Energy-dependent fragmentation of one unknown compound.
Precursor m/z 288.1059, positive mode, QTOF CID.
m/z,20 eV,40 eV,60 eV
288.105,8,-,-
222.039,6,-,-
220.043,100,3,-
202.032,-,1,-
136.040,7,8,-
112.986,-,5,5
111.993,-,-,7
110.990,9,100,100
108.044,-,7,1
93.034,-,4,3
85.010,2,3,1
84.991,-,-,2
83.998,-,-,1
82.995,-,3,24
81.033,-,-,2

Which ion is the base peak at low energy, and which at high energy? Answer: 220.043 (C11H10NO2S+) and 110.990 (C5H3OS+), respectively.
adduct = [M+H]+
formula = C16H17NO2S
smiles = O=C(Nc1cccc(OC2CCCC2)c1)c1ccsc1
